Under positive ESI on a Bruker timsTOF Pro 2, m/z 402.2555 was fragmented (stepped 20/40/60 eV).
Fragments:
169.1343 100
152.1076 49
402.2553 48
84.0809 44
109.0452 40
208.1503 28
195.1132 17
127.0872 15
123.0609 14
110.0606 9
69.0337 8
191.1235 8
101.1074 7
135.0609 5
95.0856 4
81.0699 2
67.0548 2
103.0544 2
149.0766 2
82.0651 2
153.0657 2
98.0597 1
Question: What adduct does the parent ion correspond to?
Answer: [M+H]+
Question: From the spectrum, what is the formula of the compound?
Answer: C23H32FN3O2
Question: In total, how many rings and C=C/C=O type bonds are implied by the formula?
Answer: 9
Question: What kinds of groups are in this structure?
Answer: amide, urea, benzene ring, piperidine, aryl fluoride
Question: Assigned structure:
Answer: O=C(NCC1(c2cccc(F)c2)CCCCC1)NC1CCN(C(=O)C2CC2)CC1
